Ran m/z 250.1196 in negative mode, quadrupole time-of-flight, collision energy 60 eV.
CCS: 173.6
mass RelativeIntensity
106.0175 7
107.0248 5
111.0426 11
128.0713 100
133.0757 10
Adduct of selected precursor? [M-H]-
Which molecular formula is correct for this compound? C12H17N3O3
Assigned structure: Cn1cc(CC(=O)NC(CC2CC2)C(=O)O)cn1
